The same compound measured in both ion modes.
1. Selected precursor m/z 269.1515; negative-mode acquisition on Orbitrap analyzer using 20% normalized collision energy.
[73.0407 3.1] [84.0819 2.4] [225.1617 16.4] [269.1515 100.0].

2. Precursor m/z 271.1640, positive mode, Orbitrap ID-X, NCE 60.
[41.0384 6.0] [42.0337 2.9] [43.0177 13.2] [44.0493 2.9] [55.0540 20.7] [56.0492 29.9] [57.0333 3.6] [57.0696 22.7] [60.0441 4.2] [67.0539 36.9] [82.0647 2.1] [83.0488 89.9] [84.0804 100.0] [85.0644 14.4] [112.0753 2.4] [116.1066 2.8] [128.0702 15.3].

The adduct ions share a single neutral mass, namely 270.1588 from 269.1515 as [M-H]-, 270.1567 from 271.1640 as [M+H]+.
1. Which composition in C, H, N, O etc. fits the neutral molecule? C13H22N2O4
2. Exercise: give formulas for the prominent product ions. from the [M-H]- precursor, 225.1617 C12H21N2O2-, 73.0407 C2H5N2O-
3. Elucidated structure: CN(C(=O)N1CCCC(C(=O)O)C1)C1CCOCC1
